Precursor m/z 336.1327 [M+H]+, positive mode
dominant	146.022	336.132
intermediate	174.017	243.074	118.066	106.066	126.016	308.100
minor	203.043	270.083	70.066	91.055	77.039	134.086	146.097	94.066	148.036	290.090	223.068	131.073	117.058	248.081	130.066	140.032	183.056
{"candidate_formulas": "C17H16F3N3O (+2.6 ppm), C10H24F2N3O3PS (+3.0 ppm), C14H17N5O5 (+7.3 ppm); 57 CHNOPSFCl formulas within 10 ppm", "formula": "C17H16F3N3O", "fragments": "308.100 C15H13F3N3O+, 243.074 C11H10F3N2O+, 203.043 C8H6F3N2O+, 174.017 C7H3F3NO+, 146.022 C6H3F3N+", "smiles": "O=C(c1ncccc1C(F)(F)F)N1CCC(Nc2ccccc2)C1", "instrument": "Bruker timsTOF Pro 2", "collision_energy": "20/40/60 eV combined", "ccs": "169.6"}
